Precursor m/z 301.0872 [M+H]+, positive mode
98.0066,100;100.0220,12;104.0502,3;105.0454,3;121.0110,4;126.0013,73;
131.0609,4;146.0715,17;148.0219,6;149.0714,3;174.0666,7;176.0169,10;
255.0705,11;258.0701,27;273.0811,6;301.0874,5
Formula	C13H12N6OS
Fragments	126.0013 C5H4NOS+, 104.0502 C7H6N+, 100.0220 C4H6NS+, 98.0066 C4H4NS+
Smiles	Cc1ncc(C(=O)Nc2cccc(-n3nnnc3C)c2)s1
Instrument	Bruker timsTOF Pro 2
Collision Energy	stepped 20/40/60 eV
Ccs	177.0
